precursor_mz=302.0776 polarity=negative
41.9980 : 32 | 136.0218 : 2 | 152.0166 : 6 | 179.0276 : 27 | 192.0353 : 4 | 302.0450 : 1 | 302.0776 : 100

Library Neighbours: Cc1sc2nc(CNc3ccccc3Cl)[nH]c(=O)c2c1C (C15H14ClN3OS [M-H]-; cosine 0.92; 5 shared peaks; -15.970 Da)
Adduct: [M-H]-
Candidate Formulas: C17H18ClNS (+0.1 ppm), C15H14FN3OS (+2.4 ppm), C8H22N3O3PS2 (+2.8 ppm), C14H19ClFNOS (-3.7 ppm), C13H16F2NO3P (+4.3 ppm); 20 CHNOPSFCl formulas within 5 ppm
Formula: C15H14FN3OS
Fragments: 192.0353 C9H8N2OS-; 179.0276 C8H7N2OS-; 41.9980 CNO-
Diagnostic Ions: 41.9980 = cyanate
Smiles: Cc1sc2nc(CNc3ccc(F)cc3)[nH]c(=O)c2c1C
Instrument: Orbitrap ID-X
Collision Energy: merged NCE 20/45/60
